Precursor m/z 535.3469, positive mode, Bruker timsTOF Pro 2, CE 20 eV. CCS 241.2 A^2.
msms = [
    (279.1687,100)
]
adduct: [2M+Na]+
formula: C13H24N2O3
precursor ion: C26H48N4NaO6+
